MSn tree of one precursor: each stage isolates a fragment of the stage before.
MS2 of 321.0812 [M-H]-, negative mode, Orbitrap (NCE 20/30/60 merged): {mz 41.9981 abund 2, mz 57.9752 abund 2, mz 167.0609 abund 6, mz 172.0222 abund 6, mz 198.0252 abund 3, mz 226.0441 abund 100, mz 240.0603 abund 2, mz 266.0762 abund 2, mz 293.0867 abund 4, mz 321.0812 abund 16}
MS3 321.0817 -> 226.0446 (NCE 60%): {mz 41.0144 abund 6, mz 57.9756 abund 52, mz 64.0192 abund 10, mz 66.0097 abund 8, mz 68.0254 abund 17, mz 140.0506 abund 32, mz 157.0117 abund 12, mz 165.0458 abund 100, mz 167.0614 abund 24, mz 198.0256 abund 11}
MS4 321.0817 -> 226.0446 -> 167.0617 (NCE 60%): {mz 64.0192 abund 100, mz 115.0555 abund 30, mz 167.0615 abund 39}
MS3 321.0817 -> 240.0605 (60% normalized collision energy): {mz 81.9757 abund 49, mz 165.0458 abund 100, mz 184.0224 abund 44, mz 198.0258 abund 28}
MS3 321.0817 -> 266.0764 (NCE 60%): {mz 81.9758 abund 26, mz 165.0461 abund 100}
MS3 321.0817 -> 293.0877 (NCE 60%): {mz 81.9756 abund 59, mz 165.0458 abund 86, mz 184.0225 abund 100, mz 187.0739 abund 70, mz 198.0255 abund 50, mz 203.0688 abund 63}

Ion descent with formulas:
C17H13N4OS- -(C5H5NO)-> C12H8N3S- -(CHNS)-> C11H7N2-
C17H13N4OS- -(C4H3NO)-> C13H10N3S-
C17H13N4OS- -(C2HNO)-> C15H12N3S-
C17H13N4OS- -(CO)-> C16H13N4S-
{"formula": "C17H14N4OS", "smiles": "Cc1ocnc1CNc1ncnc2sc(-c3ccccc3)cc12"}
